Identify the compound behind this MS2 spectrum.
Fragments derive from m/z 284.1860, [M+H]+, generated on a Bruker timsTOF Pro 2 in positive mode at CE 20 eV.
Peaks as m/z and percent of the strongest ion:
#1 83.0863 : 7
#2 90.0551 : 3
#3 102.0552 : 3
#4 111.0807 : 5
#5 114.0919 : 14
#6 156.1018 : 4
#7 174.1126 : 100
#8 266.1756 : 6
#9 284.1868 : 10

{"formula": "C15H25NO4", "smiles": "O=C(O)CCN(C(=O)CC1CCCC1)C1CCOCC1"}
